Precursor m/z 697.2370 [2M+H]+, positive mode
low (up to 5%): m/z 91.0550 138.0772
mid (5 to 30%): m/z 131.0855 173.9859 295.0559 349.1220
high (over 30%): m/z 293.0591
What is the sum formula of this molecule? C17H20N2O4S
Any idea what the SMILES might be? C(=O)(c1coc(S(N)(=O)=O)c1)N1CCc2cc(C(C)(C)C)ccc21
Instrument: Bruker timsTOF Pro 2
CE: 60 eV
Collision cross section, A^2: 270.9
